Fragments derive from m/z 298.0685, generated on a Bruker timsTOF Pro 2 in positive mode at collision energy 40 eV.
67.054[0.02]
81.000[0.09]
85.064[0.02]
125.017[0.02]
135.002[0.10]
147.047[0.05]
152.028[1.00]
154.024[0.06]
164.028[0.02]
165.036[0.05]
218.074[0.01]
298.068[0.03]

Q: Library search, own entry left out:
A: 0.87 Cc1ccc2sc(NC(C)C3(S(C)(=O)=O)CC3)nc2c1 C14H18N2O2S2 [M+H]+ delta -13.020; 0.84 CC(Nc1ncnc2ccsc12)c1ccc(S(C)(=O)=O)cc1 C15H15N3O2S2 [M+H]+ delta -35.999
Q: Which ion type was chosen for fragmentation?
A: [M+H]+
Q: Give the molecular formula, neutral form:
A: C12H15N3O2S2
Q: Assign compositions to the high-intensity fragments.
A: 152.028 C6H6N3S+, 135.002 C6H3N2S+, 81.000 CH5O2S+
Q: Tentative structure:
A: CC(Nc1ncnc2ccsc12)C1(S(C)(=O)=O)CC1
